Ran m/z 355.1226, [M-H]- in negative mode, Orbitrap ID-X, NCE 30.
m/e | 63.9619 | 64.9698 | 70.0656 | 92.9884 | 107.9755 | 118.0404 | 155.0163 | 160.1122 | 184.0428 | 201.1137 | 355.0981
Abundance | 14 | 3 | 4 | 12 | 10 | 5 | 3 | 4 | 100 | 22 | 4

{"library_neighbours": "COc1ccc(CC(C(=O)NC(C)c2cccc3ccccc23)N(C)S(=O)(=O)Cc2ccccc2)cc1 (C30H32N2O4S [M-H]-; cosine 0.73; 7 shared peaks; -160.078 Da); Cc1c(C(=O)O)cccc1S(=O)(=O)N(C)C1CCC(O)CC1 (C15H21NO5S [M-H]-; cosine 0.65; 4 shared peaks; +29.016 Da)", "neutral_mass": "356.1307", "candidate_formulas": "C13H20F4N4OS (+1.4 ppm), C17H24O6S (+1.5 ppm), C18H20N4O2S (-2.3 ppm); 41 CHNOPSFCl formulas within 5 ppm", "formula": "C18H20N4O2S", "precursor_ion": "C18H19N4O2S-", "fragments": "201.1137 C11H13N4-; 184.0428 C8H10NO2S-; 155.0163 C7H7O2S-; 118.0404 C6H4N3-; 92.9884 CH3NO2S-; 70.0656 C4H8N-; 64.9698 HO2S-; 63.9619 O2S-", "groups": "nitrile, sulfonamide, benzene ring, pyridine, pyrrolidine", "smiles": "CN(C1CCN(c2ccc(C#N)nc2)C1)S(=O)(=O)Cc1ccccc1", "name": "N-[1-(6-cyanopyridin-3-yl)pyrrolidin-3-yl]-N-methyl-1-phenylmethanesulfonamide"}
